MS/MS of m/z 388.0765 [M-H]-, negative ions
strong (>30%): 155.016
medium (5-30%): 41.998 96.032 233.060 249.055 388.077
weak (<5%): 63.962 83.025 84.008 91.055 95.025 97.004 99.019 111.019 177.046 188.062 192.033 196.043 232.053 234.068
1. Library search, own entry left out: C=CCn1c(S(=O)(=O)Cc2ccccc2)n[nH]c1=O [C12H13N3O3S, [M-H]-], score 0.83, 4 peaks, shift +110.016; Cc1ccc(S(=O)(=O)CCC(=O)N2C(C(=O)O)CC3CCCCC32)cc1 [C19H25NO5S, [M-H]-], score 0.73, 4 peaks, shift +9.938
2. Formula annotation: C18H16FN3O4S
3. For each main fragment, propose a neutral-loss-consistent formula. 188.062 C10H7FN3-, 96.032 C4H4N2O-, 95.025 C4H3N2O-, 41.998 CNO-
4. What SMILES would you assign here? Cc1ccc(S(=O)(=O)n2ccn(CC(=O)Nc3cccc(F)c3)c2=O)cc1
5. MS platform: Orbitrap ID-X
6. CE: NCE 30
